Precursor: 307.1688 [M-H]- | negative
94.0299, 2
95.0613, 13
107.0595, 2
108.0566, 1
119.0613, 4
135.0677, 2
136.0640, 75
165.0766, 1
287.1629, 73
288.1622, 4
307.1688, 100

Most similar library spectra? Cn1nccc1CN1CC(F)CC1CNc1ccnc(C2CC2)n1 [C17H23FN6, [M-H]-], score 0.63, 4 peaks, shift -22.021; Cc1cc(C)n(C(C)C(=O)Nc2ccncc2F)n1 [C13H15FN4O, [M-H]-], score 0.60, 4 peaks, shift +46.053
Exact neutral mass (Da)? 308.1761
Possible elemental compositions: C14H21FN6O (0.0 ppm), C11H22F2N6O2 (-3.7 ppm), C16H30ClFS (+6.5 ppm); 23 CHNOPSFCl formulas within 10 ppm
Molecular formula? C14H21FN6O
Peak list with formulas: 287.1629 C14H19N6O-; 119.0613 C7H7N2-; 95.0613 C5H7N2-
Top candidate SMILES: Cc1n[nH]c(C)c1C1COCCN1Cc1ncnn1CCF
Instrument: Bruker timsTOF Pro 2
Which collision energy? 20/40/60 eV combined
CCS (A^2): 166.8
